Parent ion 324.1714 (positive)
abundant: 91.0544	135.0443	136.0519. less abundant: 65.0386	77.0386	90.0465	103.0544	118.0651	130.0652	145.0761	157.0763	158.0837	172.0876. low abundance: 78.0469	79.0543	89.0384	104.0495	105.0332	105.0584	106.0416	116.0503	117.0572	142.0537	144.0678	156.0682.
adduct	[M+H]+
candidate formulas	C11H23ClFN7O (+1.4 ppm), C19H21N3O2 (+2.3 ppm), C18H26ClNO2 (-3.4 ppm), C9H19F2N9O2 (+3.5 ppm); 28 CHNOPSFCl formulas within 10 ppm
formula	C19H21N3O2
precursor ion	C19H22N3O2+
fragments	172.0876 C10H10N3+, 157.0763 C10H9N2+, 135.0443 C8H7O2+, 130.0652 C9H8N+, 91.0544 C7H7+
diagnostic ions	91.0544 = benzyl/tropylium; 77.0386 = phenyl
smiles	COc1cccc(CNCc2ccc(-n3ccnc3)cc2)c1OC
name	[(2,3-dimethoxyphenyl)methyl]({[4-(1H-imidazol-1-yl)phenyl]methyl})amine
instrument	Bruker timsTOF Pro 2
collision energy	60 eV
ccs	185.6
